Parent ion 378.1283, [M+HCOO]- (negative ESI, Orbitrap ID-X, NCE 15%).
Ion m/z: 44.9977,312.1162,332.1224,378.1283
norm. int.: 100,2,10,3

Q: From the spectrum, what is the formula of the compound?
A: C14H18F3N3O3
Q: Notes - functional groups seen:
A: alcohol, urea, pyridine, piperidine, trifluoromethyl
Q: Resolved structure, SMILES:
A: O=C(NCc1cccnc1OCC(F)(F)F)N1CCCC(O)C1
